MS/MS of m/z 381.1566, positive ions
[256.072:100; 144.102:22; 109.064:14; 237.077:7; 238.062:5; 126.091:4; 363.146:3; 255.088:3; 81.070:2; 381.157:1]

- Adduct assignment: [M+H]+
- Formula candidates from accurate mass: C14H25ClF4N2O3 (+0.9 ppm), C20H20N4O4 (+2.3 ppm), C14H27F3O6S (+3.4 ppm), C20H20F4N2O (-4.9 ppm); 53 CHNOPSFCl formulas within 5 ppm
- What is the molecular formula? C20H20N4O4
- For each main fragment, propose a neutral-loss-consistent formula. 237.077 C13H9N4O+, 144.102 C7H14NO2+, 109.064 C7H9O+
- What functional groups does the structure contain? carboxylic acid, amide, benzene ring, pyrazole, pyrimidine
- Predicted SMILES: C(=O)(NC1CCCCC1C(=O)O)c1c[nH]n2c(=O)cc(-c3ccccc3)nc12
- Instrument: Orbitrap ID-X
- Collision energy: NCE 30%
